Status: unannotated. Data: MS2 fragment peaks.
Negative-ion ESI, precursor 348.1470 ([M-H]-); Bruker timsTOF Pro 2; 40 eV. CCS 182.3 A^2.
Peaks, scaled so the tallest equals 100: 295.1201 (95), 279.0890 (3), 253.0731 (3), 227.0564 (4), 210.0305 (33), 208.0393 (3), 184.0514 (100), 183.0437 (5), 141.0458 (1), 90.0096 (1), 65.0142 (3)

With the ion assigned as [M-H]-, the free molecule has mass 348.1470 + 1.0073 = 349.1543.
Accurate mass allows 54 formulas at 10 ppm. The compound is C19H19N5O2 (+1.2 ppm, 13 rings plus double bonds).
Given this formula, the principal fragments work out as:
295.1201 C16H15N4O2-, loss of C3H3N
227.0564 C11H7N4O2-, loss of C8H11N
210.0305 C11H4N3O2-, loss of C8H14N2
184.0514 C10H6N3O-, loss of C9H12N2O
65.0142 C3HN2-, loss of C16H17N3O2
Matched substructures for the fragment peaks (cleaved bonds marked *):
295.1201 *N(C(=O)c1c[nH]n2c1nc(=O)c1ccccc12)C(C)C1CC1
227.0564 *N(*)C(=O)c1c[nH]n2c1nc(=O)c1ccccc12
210.0305 *C(=O)c1c[nH]n2c1nc(=O)c1ccccc12
184.0514 *c1c[nH]n2c1nc(=O)c1ccccc12
Answer: C19H19N5O2, c1[nH]n2c(nc(=O)c3ccccc32)c1C(=O)N(CCC#N)C(C)C1CC1
